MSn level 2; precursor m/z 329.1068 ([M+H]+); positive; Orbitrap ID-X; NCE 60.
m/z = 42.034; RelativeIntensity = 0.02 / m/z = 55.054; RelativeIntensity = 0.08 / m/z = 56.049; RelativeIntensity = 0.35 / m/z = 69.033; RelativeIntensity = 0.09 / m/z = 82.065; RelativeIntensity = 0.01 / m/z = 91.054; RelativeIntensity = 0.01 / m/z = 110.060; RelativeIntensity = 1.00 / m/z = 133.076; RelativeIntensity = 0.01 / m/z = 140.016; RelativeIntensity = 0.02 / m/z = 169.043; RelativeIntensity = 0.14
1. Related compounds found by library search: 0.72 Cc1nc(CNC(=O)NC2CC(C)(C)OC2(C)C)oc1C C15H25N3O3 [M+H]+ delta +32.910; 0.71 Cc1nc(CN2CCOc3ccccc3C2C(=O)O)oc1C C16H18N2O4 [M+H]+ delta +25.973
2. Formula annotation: C16H16N4O2S
3. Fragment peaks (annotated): 169.043 C7H9N2OS+
4. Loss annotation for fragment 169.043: C9H8N2O
5. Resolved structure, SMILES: Cc1ccc(-c2noc(CSc3nc(=O)c(C)c(C)[nH]3)n2)cc1
